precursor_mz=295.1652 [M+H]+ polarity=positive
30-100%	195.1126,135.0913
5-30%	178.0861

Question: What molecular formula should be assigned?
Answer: C15H22N2O4
Question: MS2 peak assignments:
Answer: 195.1126 C10H15N2O2+; 178.0861 C10H12NO2+; 135.0913 C8H11N2+
Question: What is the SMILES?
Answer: C(C)(C)(C)OC(=O)NC(Cc1cccc(N)c1)C(=O)OC
Question: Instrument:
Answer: Orbitrap ID-X
Question: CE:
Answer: 15% (normalized)
